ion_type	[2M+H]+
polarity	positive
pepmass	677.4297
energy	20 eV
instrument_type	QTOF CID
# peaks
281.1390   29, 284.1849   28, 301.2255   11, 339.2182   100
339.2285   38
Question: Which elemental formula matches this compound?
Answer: C20H26N4O
Question: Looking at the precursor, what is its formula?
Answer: C40H53N8O2+
Question: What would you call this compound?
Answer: N-[2,2-dimethyl-1-(1-methyl-1H-pyrazol-4-yl)propyl]-3-(1H-indol-3-yl)propanamide
Question: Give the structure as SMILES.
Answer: Cn1cc(C(NC(=O)CCc2c[nH]c3ccccc23)C(C)(C)C)cn1
